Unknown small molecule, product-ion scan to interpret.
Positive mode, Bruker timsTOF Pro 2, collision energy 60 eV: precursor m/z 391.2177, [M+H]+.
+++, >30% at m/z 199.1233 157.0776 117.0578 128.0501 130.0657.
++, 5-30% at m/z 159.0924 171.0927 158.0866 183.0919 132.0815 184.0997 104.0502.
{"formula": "C20H30N4O2S", "smiles": "CC(C)c1nn(-c2ccccc2)cc1CNC1CCCCC1NS(C)(=O)=O"}
